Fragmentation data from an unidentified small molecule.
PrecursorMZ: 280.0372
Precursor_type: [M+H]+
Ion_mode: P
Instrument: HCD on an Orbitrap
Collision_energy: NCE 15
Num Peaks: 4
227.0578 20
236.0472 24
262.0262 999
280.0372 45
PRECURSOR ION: C13H11ClNO4+
FORMULA: C13H10ClNO4
SMILES: O=C(O)c1c[nH]cc1-c1cc(Cl)c2c(c1)OCCO2
